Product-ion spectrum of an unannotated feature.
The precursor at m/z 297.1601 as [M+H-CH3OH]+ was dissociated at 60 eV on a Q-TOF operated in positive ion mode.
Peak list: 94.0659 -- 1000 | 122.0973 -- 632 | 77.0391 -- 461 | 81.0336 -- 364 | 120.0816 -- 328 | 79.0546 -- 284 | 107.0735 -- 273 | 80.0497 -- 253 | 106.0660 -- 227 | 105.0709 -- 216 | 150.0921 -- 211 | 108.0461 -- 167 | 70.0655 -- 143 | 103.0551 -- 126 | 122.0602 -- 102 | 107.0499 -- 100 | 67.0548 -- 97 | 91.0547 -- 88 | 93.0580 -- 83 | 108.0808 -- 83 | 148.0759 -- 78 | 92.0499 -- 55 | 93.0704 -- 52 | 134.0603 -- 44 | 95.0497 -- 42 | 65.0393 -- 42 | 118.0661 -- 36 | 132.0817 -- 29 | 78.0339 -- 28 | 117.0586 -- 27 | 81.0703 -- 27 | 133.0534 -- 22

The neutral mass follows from [M+H-CH3OH]+ as 297.1601 + 31.0189 = 328.1790 Da.
Candidates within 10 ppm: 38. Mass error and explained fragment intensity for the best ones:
C19H24N2O3 +1.1 ppm, 100%
C16H25FN2O4 -2.4 ppm, 100%
C14H25ClN6O +3.7 ppm, 100%
Parsimony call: C19H24N2O3 (+1.1 ppm, RDBE 9) beats C16H25FN2O4, which covers the fragments equally but needs more heteroatom kinds.
Fragments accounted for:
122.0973 C8H12N+, loss of C10H9NO2
120.0816 C8H10N+, loss of C10H11NO2
94.0659 C6H8N+, loss of C12H13NO2
81.0336 C5H5O+, loss of C13H16N2O
77.0391 C6H5+, loss of C12H16N2O2; phenyl
Result: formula C19H24N2O3, SMILES C1CC(c2ccc(COC)o2)N(C(=O)NCCc2ccccc2)C1
